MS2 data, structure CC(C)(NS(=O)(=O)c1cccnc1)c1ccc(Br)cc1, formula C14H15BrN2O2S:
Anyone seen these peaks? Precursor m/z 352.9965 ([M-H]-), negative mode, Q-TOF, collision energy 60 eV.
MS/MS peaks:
78.9181 999 Br-
78.0344 419 C5H4N-
141.9967 177 C5H4NO2S-
92.0500 69
93.0455 23
Ion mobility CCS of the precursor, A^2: 170.1
